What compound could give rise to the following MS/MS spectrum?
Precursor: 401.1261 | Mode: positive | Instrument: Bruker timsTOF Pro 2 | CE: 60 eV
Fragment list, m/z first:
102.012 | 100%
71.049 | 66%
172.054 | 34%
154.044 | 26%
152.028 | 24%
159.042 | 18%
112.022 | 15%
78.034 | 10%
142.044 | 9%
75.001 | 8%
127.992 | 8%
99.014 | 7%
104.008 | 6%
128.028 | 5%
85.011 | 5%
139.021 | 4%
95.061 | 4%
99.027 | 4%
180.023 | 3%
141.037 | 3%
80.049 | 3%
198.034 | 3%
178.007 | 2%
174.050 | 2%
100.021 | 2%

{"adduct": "[M+H]+", "neutral_mass": "400.1181", "precursor_ion": "C17H20F3N4O2S+", "fragments": "172.054 C6H10N3OS+, 102.012 C2H4N3S+, 71.049 C4H7O+", "formula": "C17H19F3N4O2S", "rdbe": "9", "groups": "urea; benzene ring; trifluoromethyl", "smiles": "CC(CNC(=O)Nc1nnc(C2CCCO2)s1)c1ccc(C(F)(F)F)cc1"}
